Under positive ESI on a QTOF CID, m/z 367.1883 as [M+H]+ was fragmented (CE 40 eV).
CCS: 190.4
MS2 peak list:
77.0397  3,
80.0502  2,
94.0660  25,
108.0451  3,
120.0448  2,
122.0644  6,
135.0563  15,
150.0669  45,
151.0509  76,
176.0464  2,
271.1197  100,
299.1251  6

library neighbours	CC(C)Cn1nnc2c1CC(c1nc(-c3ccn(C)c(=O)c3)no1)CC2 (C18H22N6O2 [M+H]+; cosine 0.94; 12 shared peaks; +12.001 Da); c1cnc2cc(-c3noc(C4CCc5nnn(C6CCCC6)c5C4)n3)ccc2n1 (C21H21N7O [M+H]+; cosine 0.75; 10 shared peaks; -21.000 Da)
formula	C19H22N6O2
fragments	299.1251 C14H15N6O2+, 150.0669 C7H8N3O+
smiles	Cn1ccc(-c2noc(C3CCc4nnn(C5CCCC5)c4C3)n2)cc1=O
